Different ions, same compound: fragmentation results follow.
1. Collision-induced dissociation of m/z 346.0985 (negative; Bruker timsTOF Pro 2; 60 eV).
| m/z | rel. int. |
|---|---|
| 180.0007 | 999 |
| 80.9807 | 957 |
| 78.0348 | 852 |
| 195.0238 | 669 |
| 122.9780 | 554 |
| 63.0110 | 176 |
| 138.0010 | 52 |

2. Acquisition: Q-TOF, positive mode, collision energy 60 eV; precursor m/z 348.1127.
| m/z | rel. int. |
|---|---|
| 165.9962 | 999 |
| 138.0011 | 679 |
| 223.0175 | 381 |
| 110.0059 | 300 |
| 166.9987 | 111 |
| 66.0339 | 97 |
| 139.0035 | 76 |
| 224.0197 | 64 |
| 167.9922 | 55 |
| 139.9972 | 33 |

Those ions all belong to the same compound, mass 347.1058 from 346.0985 as [M-H]-; 347.1054 from 348.1127 as [M+H]+.
- What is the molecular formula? C15H17N5O3S
- Formula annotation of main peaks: from the [M-H]- precursor, 195.0238 C8H7N2O2S-, 78.0348 C5H4N-
- Canonical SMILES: Cn1c(=O)c2cc(C(=O)NCCCn3ccnc3)sc2n(C)c1=O
